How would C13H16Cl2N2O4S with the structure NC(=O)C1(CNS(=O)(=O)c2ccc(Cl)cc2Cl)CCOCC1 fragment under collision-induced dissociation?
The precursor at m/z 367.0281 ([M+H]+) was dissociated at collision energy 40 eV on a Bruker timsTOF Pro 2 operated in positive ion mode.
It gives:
strong (>30%): 97.065 208.923
medium (5-30%): 82.066 83.074 84.082 144.962 160.956 172.968 291.997
weak (<5%): 67.055 68.051 94.065 113.084 192.928
